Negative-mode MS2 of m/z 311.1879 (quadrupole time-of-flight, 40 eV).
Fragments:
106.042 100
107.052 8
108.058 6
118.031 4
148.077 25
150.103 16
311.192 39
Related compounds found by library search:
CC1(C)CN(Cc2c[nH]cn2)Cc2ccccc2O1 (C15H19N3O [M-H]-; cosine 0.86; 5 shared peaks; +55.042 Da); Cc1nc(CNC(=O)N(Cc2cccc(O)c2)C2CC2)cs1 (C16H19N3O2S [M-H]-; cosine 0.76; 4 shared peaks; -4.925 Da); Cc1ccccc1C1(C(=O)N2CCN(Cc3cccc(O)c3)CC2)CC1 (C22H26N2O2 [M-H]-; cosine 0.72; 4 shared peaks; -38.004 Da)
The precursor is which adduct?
[M-H]-
Suggest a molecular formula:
C18H24N4O
Precursor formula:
C18H23N4O-
Which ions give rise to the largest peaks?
150.103 C8H12N3-; 148.077 C9H10NO-; 108.058 C5H6N3-; 107.052 C7H7O-; 106.042 C5H4N3-
Record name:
3-({[1-(6-ethylpyrimidin-4-yl)piperidin-4-yl]amino}methyl)phenol
Give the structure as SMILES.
CCc1cc(N2CCC(NCc3cccc(O)c3)CC2)ncn1
